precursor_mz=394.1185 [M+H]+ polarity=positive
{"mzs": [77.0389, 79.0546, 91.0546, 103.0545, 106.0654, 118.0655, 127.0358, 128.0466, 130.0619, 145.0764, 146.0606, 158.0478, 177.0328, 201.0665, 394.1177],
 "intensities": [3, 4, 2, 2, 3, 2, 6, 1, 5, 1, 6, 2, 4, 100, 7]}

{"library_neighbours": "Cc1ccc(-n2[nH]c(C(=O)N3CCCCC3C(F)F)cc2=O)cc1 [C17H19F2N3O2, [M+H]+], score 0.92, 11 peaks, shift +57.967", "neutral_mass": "393.1100", "formula": "C19H15F4N3O2", "fragments": "201.0665 C11H9N2O2+, 177.0328 C8H5F4+, 79.0546 C6H7+", "smiles": "Cc1ccc(-n2[nH]c(C(=O)NC(c3ccc(F)cc3)C(F)(F)F)cc2=O)cc1", "instrument": "Bruker timsTOF Pro 2", "collision_energy": "stepped 20/40/60 eV", "ccs": "197.1"}
